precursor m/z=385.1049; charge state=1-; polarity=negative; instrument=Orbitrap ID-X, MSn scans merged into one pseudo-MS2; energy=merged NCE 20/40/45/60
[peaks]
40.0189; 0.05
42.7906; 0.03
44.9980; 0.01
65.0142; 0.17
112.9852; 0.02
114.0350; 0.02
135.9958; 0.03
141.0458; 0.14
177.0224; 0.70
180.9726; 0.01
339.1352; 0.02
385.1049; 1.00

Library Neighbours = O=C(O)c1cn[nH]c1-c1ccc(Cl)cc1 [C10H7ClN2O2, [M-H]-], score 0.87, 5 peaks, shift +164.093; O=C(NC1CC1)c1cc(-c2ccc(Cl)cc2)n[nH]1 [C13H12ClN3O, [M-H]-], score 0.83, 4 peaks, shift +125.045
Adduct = [M-H]-
Neutral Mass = 386.1121
Formula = C17H18ClF3N4O
Groups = amide, tertiary amine, benzene ring, pyrrolidine, pyrazole, trifluoromethyl, aryl chloride
Smiles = O=C(NCC1CCN(CC(F)(F)F)C1)c1cc(-c2ccccc2Cl)n[nH]1
